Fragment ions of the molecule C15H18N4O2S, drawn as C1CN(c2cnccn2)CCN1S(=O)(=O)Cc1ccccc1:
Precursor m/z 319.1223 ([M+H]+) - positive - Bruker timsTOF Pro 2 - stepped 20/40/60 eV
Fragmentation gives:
91.0553:100[C7H7+] 95.0539:11 108.0577:9 109.0687:13 120.0569:8[C6H6N3+] 122.0721:19[C6H8N3+] 123.0800:40 136.0881:19[C7H10N3+] 163.0988:19[C8H11N4+] 164.1062:10 255.1612:43 319.1231:94[C15H19N4O2S+]
